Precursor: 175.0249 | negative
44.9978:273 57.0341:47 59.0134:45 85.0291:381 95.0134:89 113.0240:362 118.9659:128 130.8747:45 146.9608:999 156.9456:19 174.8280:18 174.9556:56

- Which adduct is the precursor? [M-H]-
- State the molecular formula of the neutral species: C6H8O6
- Which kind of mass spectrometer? Orbitrap ID-X
- Which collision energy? 20% (normalized)
